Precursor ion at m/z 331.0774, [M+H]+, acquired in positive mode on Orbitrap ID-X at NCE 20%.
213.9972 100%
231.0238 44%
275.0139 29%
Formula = C12H19BrN4O2
Neutral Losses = C4H8 (butene) to 275.0139; C5H8O2 (a Boc group, as isobutene + CO2) to 231.0238
Smiles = Brc1cnc(NCCCNC(=O)OC(C)(C)C)nc1
